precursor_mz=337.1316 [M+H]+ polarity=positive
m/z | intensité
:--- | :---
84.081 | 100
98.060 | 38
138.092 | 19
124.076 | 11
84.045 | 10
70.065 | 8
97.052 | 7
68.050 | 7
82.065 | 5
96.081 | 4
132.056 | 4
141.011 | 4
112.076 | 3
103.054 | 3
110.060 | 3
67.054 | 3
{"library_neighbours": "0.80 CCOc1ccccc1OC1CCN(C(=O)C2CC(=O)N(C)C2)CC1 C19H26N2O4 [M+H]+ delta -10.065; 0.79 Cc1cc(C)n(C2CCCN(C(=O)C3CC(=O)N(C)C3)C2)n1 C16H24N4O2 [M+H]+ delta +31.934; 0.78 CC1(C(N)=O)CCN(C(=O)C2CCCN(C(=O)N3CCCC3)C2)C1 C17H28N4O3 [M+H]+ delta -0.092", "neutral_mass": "336.1241", "formula": "C17H21ClN2O3", "diagnostic_ions": "84.081 = tetrahydropyridinium (piperidine type); 70.065 = pyrrolinium (proline/pyrrolidine immonium)", "smiles": "CN1CC(C(=O)N2CCC(Oc3ccccc3Cl)CC2)CC1=O", "instrument": "Bruker timsTOF Pro 2", "collision_energy": "60 eV", "ccs": "179.7"}
